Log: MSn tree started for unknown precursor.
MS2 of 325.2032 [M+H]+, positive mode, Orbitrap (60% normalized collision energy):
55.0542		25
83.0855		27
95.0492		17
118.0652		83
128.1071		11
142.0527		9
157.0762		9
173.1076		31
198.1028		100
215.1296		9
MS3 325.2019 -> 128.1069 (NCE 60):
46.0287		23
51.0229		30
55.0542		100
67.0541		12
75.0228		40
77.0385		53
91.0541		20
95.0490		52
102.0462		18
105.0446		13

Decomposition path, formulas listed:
C19H25N4O+ -(C12H11N3)-> C7H14NO+
Suggest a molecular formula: C19H24N4O
Q: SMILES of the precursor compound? Cc1nn(-c2ccccc2)c(C)c1C=NNC(=O)C1CCCCC1
Name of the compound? N'-[(3,5-dimethyl-1-phenyl-1H-pyrazol-4-yl)methylene]cyclohexanecarbohydrazide
